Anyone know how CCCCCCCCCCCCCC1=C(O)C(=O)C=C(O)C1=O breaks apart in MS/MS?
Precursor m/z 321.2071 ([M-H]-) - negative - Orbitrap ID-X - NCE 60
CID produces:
Strong, above 30% of base peak: 96.022 [C5H4O2-]; 124.017 [C6H4O3-]; 152.012 [C7H4O4-]; 293.213 [C18H29O3-]; 321.207 [C19H29O4-]
Medium, 5-30%: 95.014 [C5H3O2-]; 111.009 [C5H3O3-]; 123.009 [C6H3O3-]; 153.020 [C7H5O4-]; 165.019 [C8H5O4-]; 166.027 [C8H6O4-]; 223.207 [C15H27O-]
Weak, below 5%: 41.003 [C2HO-]
